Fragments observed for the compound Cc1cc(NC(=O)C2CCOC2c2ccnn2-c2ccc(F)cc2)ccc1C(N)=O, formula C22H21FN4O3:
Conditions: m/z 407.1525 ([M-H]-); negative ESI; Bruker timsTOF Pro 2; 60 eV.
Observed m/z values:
201.083: 2 C12H10FN2-
185.052: 6 C11H6FN2-
165.045: 3 C11H5N2-
149.072: 45 C8H9N2O-
148.057: 5
134.042: 26
131.062: 28 C8H7N2-
106.067: 100 C7H8N-
CCS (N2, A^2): 199.1
